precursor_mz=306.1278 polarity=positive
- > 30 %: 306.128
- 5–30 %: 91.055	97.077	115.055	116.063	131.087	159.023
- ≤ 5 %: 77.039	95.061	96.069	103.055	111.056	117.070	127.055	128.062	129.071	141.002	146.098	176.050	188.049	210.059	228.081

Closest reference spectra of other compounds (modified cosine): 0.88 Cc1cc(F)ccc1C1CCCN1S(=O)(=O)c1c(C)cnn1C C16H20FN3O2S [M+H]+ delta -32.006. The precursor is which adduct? [M+H]+. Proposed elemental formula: C15H19N3O2S. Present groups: sulfonamide; benzene ring; pyrrolidine; pyrazole. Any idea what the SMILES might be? Cc1cnn(C)c1S(=O)(=O)N1CCCC1c1ccccc1. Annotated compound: 1,4-dimethyl-5-[(2-phenylpyrrolidin-1-yl)sulfonyl]-1H-pyrazole. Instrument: Bruker timsTOF Pro 2. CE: stepped 20/40/60 eV.
